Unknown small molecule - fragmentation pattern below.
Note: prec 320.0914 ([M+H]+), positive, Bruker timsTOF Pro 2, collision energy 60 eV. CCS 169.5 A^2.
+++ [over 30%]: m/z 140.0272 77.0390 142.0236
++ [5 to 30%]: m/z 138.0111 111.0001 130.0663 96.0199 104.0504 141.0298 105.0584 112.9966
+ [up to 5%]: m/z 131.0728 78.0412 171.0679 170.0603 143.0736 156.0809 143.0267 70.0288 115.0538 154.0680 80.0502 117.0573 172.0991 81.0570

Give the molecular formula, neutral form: C14H14ClN5O2. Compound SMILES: CN(C(=O)c1c[nH]nn1)C1CCN(c2ccccc2Cl)C1=O.
